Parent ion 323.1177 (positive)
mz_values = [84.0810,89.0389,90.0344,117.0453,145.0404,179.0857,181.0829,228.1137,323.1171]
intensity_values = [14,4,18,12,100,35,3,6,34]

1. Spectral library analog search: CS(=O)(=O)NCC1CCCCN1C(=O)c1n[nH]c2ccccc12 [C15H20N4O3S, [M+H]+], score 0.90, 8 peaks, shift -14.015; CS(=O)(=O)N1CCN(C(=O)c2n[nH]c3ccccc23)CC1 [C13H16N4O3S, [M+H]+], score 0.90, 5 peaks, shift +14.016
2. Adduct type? [M+H]+
3. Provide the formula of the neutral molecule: C14H18N4O3S
4. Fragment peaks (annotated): 228.1137 C13H14N3O+; 145.0404 C8H5N2O+; 117.0453 C7H5N2+; 90.0344 C6H4N+; 84.0810 C5H10N+
5. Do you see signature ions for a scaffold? 84.0810 = tetrahydropyridinium (piperidine type)
6. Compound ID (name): N-[1-(1H-indazole-3-carbonyl)piperidin-3-yl]methanesulfonamide
7. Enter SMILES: CS(=O)(=O)NC1CCCN(C(=O)c2n[nH]c3ccccc23)C1
8. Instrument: Bruker timsTOF Pro 2
9. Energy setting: 20/40/60 eV combined
10. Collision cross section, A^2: 171.0
